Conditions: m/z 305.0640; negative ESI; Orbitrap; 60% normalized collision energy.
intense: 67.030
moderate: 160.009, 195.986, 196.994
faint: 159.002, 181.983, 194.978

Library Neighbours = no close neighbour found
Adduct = [M-H]-
Candidate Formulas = C11H22Cl2FO2P (-1.9 ppm), C14H15ClN4S (+2.2 ppm), C16H15FO3S (-4.3 ppm), C12H6N10O (-4.3 ppm); 34 CHNOPSFCl formulas within 5 ppm
Formula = C14H15ClN4S
Groups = benzene ring; imidazole; thiazole; aryl chloride
Smiles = Cc1cc(Cl)cc2sc(NCCCn3ccnc3)nc12
